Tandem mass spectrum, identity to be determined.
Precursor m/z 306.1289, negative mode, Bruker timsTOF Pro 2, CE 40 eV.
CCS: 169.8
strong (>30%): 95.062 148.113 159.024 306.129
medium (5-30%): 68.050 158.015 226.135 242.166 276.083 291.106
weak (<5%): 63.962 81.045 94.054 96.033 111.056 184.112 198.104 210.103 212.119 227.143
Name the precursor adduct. [M-H]-
Name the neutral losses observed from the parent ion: CH3 (a methyl radical) to 291.106
Neutral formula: C15H21N3O2S
What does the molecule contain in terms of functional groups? aniline nitrogen; sulfonamide; benzene ring; pyrazole
Molecular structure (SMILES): CCc1ccc(CC)c(NS(=O)(=O)c2c(C)cnn2C)c1
What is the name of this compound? N-(2,5-diethylphenyl)-1,4-dimethyl-1H-pyrazole-5-sulfonamide
